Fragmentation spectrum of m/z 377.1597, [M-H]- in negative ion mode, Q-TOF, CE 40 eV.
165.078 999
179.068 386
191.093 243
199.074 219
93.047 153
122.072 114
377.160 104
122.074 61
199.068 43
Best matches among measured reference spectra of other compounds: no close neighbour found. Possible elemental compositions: C19H21F3N4O (+0.6 ppm), C21H27FO3S (+1.3 ppm), C16H22F4N4O2 (-2.4 ppm), C21H30O2S2 (-4.6 ppm), C13H23F5N4O3 (-5.4 ppm); 85 CHNOPSFCl formulas within 10 ppm. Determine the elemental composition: C19H21F3N4O. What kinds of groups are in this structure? amide, secondary amine, benzene ring, pyrrolidine, pyrazole, trifluoromethyl. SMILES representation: CC1(c2ccc(C(F)(F)F)cc2)CCCN1C(=O)c1[nH]nc2c1CNCC2.
